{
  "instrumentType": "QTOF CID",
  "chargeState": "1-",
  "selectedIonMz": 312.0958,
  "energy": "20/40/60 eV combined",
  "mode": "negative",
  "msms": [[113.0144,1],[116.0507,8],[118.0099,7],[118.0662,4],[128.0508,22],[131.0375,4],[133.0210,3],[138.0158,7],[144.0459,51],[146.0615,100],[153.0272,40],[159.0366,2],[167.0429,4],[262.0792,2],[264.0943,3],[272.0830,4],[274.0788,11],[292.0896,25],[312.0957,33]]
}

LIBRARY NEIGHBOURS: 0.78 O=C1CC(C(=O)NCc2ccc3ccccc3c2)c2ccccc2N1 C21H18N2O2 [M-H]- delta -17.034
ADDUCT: [M-H]-
CANDIDATE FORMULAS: C17H13F2N3O (+1.3 ppm), C14H14F3N3O2 (-2.3 ppm), C13H22Cl2FNO2 (+6.1 ppm), C12H16FN5O2S (+7.0 ppm); 46 CHNOPSFCl formulas within 10 ppm
FORMULA: C17H13F2N3O
PRECURSOR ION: C17H12F2N3O-
NEUTRAL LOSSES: FH (hydrogen fluoride) to 292.0896
SMILES: O=C1CC(CNc2c(F)cc(C#N)cc2F)c2ccccc2N1
